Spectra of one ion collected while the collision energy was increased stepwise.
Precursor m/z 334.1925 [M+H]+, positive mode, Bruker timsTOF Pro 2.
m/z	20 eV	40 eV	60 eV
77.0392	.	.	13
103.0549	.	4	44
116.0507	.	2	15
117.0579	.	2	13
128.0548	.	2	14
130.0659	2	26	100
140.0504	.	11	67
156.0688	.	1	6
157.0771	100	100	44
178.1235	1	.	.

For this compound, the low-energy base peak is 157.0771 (C10H9N2+) and the high-energy base peak is 130.0659 (C9H8N+).
FRAGMENTS: 157.0771 C10H9N2+, 140.0504 C10H6N+, 130.0659 C9H8N+, 117.0579 C8H7N+, 103.0549 C8H7+, 77.0392 C6H5+
FORMULA: C21H23N3O
SMILES: c1(-c2ccccc2)n[nH]cc1CNCC1CCOC1c1ccccc1
NAME: [(3-phenyl-1H-pyrazol-4-yl)methyl]({[(2R,3S)-2-phenyloxolan-3-yl]methyl})amine
